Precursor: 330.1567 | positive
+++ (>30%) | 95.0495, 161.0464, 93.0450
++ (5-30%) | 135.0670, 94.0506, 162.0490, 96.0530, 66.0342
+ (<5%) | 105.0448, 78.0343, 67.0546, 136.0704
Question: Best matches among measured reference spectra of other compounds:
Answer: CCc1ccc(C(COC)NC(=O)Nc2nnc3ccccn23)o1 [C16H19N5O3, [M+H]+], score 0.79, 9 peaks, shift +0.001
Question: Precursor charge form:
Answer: [M+H]+
Question: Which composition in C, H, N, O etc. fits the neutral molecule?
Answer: C16H19N5O3
Question: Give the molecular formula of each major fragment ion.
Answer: 161.0464 C7H5N4O+; 135.0670 C6H7N4+; 105.0448 C6H5N2+; 95.0495 C6H7O+; 78.0343 C5H4N+; 66.0342 C4H4N+
Question: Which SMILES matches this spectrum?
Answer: COCCN(Cc1ccc(C)o1)C(=O)Nc1nnc2ccccn12
Question: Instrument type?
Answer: Bruker timsTOF Pro 2
Question: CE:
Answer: 60 eV
Question: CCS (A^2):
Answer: 178.2
